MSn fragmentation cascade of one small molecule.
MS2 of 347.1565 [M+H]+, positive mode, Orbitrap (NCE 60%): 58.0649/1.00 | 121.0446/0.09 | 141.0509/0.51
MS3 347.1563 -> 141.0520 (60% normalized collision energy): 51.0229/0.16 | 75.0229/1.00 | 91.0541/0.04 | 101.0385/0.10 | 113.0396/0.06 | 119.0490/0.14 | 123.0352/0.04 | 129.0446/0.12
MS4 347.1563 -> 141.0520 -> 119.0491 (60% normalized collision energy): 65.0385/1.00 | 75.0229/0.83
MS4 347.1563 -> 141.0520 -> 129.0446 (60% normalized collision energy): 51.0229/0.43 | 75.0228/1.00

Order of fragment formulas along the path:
C19H21F2N2O2+ -(C11H14N2O2)-> C8H7F2+
Formula	C19H20F2N2O2
Smiles	CC(C(=O)NC(C)(C)C(=O)Nc1ccccc1)c1c(F)cccc1F
